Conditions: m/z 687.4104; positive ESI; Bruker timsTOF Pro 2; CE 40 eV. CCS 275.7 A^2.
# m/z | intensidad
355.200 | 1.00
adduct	[2M+Na]+
formula	C19H28N2O3
fragments	355.200 C19H28N2NaO3+
rdbe	7
